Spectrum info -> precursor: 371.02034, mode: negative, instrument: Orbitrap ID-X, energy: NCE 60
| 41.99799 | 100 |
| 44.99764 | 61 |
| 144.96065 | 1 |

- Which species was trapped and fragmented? [M+HCOO]-
- Monoisotopic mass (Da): 326.0225
- Formula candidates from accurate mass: C8H17F2O5PS2 (-0.5 ppm), C14H12Cl2N2O3 (-1.1 ppm), C9H15Cl2F3N2OS (-3.9 ppm), C18H11FOS2 (-4.3 ppm); 54 CHNOPSFCl formulas within 5 ppm
- Elemental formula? C14H12Cl2N2O3
- Annotated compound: N-(2-{[(2,4-dichlorophenyl)carbonyl]amino}ethyl)furan-2-carboxamide
- Predicted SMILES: O=C(NCCNC(=O)c1ccc(Cl)cc1Cl)c1ccco1
